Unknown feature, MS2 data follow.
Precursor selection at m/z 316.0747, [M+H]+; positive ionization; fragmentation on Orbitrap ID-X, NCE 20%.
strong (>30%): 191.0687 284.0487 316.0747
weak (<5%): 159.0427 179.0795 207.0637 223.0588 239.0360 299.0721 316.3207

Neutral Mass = 315.0678
Formula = C15H13N3O3S
Rdbe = 11
Class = Organoheterocyclic compounds > Benzimidazoles
Smiles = COC(=O)Nc1nc2ccc([S+]([O-])c3ccccc3)cc2[nH]1
